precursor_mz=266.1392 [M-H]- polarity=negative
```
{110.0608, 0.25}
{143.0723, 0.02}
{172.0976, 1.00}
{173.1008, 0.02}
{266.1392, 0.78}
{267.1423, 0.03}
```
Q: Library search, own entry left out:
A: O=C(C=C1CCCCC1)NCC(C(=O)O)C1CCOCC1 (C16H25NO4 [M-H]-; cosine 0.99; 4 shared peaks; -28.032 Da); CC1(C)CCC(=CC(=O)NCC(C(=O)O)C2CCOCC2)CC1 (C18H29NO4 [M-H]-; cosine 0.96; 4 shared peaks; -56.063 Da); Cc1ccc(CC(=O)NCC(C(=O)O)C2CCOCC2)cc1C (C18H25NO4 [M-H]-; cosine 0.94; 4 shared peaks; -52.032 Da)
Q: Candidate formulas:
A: C14H21NO4 (-2.2 ppm), C7H21N7O2S (-4.7 ppm), C15H17N5 (-7.2 ppm); 13 CHNOPSFCl formulas within 10 ppm
Q: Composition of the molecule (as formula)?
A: C14H21NO4
Q: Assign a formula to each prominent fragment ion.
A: 172.0976 C8H14NO3-, 110.0608 C6H8NO-
Q: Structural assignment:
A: O=C(C=C1CCC1)NCC(C(=O)O)C1CCOCC1
Q: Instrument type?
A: Bruker timsTOF Pro 2
Q: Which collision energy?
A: 20/40/60 eV combined
Q: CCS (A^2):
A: 169.8
